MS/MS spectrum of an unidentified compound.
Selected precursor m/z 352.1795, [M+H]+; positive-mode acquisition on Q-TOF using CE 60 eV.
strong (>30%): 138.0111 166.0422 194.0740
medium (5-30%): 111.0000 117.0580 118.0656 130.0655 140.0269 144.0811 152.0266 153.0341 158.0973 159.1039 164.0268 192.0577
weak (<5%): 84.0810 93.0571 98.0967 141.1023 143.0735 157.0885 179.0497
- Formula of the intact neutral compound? C18H26ClN3O2
- Best-matching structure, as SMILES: C1(CO)(CN(C)C(=O)NC2CCCN(c3ccccc3Cl)C2)CC1
